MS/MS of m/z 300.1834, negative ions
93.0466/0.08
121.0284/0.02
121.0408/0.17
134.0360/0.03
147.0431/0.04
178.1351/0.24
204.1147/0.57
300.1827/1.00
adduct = [M-H]-
formula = C16H23N5O
fragments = 204.1147 C11H14N3O-; 178.1351 C10H16N3-; 121.0408 C6H5N2O-
rdbe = 8
smiles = Cc1nccn1CC(=O)Nc1cc(C2CCCCCC2)[nH]n1
instrument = Bruker timsTOF Pro 2
collision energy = 20/40/60 eV combined
ccs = 184.0
